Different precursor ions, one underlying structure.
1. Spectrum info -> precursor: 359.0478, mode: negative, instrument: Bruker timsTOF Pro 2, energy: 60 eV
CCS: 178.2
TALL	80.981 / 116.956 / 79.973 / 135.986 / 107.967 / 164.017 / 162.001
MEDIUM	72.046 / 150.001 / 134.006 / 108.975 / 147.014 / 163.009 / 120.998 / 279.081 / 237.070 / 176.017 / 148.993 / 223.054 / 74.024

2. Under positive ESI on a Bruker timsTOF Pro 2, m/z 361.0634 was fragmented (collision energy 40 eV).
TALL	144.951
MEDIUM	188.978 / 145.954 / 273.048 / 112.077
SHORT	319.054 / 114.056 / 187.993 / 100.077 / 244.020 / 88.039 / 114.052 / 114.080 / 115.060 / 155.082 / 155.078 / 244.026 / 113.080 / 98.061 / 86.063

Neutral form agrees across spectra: 360.0551 from 359.0478 as [M-H]-; 360.0561 from 361.0634 as [M+H]+.
1. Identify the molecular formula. C14H17ClN2O5S
2. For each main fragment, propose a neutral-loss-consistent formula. from the [M-H]- precursor, 164.017 C8H6NOS-, 135.986 C6H2NOS-, 116.956 C4H2ClS-, 80.981 C4HS-, 79.973 C4S-
3. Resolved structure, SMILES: c1(C(=O)N2CCOC(CN(CC(=O)O)C(C)=O)C2)ccc(Cl)s1
